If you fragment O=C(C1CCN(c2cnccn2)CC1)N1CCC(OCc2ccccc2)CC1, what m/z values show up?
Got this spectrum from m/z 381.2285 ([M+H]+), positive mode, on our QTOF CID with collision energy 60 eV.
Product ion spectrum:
peak_mz,Int. (%),ion
190.0981,7,C10H12N3O+
172.0879,11,C10H10N3+
162.1033,37,C9H12N3+
160.0881,22,C9H10N3+
147.0792,4,
146.0728,7,C8H8N3+
134.0724,46,C7H8N3+
133.0640,4,C9H9O+
120.0562,5,C6H6N3+
108.0565,100,C5H6N3+
107.0615,6,C6H7N2+
96.0564,4,C4H6N3+
93.0579,4,C6H7N+
91.0552,60,C7H7+
81.0458,7,C4H5N2+
79.0303,11,C4H3N2+
